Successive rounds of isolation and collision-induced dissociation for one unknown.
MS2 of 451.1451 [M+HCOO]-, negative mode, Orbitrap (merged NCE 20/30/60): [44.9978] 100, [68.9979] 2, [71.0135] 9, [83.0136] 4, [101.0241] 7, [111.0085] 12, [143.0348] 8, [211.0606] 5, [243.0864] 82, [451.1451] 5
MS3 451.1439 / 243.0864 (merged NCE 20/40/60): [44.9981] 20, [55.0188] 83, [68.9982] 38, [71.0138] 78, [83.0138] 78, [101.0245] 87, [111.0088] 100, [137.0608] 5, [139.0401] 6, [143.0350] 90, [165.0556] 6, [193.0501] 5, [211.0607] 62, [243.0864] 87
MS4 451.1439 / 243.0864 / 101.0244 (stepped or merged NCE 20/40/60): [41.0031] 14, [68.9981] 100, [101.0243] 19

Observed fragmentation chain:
C18H27O13-, minus C7H12O7 gives C11H15O6-, minus C7H10O3 gives C4H5O3-
Q: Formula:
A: C17H26O11
Q: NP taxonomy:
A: Terpenoids > Monoterpenoids > Iridoids monoterpenoids
Q: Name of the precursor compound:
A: 6beta-hydroxyloganin
Q: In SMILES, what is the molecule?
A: COC(=O)C1=COC(OC2OC(CO)C(O)C(O)C2O)C2C(C)C(O)C(O)C12
Q: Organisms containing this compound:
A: Nyctanthes arbor-tristis, Citharexylum spinosum, Citharexylum fruticosum and 2 more
